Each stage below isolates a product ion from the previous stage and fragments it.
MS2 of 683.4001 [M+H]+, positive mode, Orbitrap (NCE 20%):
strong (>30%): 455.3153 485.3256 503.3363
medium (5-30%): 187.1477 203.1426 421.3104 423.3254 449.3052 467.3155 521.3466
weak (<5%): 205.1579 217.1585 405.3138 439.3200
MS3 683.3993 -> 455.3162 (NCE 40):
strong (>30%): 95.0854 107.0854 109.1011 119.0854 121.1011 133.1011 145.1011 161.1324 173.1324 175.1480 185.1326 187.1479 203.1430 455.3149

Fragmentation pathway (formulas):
C36H59O12+ -(C7H16O8)-> C29H43O4+
Formula	C36H58O12
Class	Steroids and steroid derivatives
Smiles	C1(CO)OC(OC2C(O)CC3(C)C(CCC4(C)C3CC=C3C5CC(C)(C)CCC5(C(=O)O)C(O)CC34C)C2(CO)CO)C(O)C(O)C1O
Name	3-O-beta-D-Glucopyranosylplatycodigenin
